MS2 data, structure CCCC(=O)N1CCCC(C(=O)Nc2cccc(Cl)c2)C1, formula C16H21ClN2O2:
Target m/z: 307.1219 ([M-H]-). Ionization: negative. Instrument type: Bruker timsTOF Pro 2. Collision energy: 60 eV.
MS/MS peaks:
<MZ>126.012 112.078 85.065 237.081 90.035 69.034 86.062 81.034</MZ>
<i>100 14 7 5 3 3 3 2</i>
<assignment>"C6H5ClN-" "C6H10NO-" "C5H9O-" "C12H14ClN2O-" "C6H4N-" "C4H5O-" "C4H8NO-" "C5H5O-"</assignment>
CCS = 177.4
